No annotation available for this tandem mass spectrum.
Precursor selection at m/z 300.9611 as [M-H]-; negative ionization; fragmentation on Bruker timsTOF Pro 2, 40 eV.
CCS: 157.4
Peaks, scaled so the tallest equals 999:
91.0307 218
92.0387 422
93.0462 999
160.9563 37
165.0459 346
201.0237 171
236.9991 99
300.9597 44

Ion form [M-H]-; neutral M computed as 300.9611 + 1.0073 = 301.9684.
Mass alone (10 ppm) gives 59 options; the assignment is C11H8Cl2N2O2S, error +0.1 ppm, RDBE 8.
Which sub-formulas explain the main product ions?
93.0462 C5H5N2-, loss of C6H2Cl2O2S
92.0387 C5H4N2-, loss of C6H3Cl2O2S
91.0307 C5H3N2-, loss of C6H4Cl2O2S
Explained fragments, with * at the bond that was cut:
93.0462 *Nc1cccnc1
92.0387 *Nc1cccnc1
91.0307 *Nc1cccnc1
Pretty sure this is 2,5-dichloro-N-(pyridin-3-yl)benzene-1-sulfonamide, C11H8Cl2N2O2S, SMILES O=S(=O)(Nc1cccnc1)c1cc(Cl)ccc1Cl.
